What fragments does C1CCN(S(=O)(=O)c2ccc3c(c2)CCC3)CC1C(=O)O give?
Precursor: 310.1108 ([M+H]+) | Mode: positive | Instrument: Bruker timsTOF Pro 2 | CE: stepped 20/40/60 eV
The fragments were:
[91.0551 17 "C7H7+", 115.0551 36 "C9H7+", 117.0708 63 "C9H9+", 181.0326 23 "C9H9O2S+", 210.0593 10 "C10H12NO2S+", 264.1061 100 "C14H18NO2S+", 292.1011 24 "C15H18NO3S+", 310.1114 7 "C15H20NO4S+"]
